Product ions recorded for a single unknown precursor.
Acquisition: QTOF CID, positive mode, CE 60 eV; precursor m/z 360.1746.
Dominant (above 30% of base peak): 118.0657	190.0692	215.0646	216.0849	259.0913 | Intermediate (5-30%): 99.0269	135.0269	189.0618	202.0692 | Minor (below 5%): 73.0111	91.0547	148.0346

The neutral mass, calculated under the [M+H]+ assumption, is 360.1746 - 1.0073 = 359.1673 Da.
Accurate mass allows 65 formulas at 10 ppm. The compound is C19H25N3O2S (+1.6 ppm, 9 rings plus double bonds).
Annotated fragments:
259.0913 C14H15N2OS+, loss of C5H11NO
216.0849 C13H14NS+, loss of C6H12N2O2
215.0646 C12H11N2S+, loss of C7H15NO2
202.0692 C12H12NS+, loss of C7H14N2O2
190.0692 C11H12NS+, loss of C8H14N2O2
189.0618 C11H11NS+, loss of C8H15N2O2
91.0547 C7H7+, loss of C12H19N3O2S
Matched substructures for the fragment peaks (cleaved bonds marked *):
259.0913 *C(=O)NC(C)c1sc(-c2ccc(C)cc2)nc1C
216.0849 *C(C)c1sc(-c2ccc(C)cc2)nc1C
190.0692 *c1sc(-c2ccc(C)cc2)nc1C
189.0618 *c1sc(-c2ccc(C)cc2)nc1C
Correct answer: Cc1ccc(-c2nc(C)c(C(C)NC(=O)NC3CCOCC3)s2)cc1 with formula C19H25N3O2S
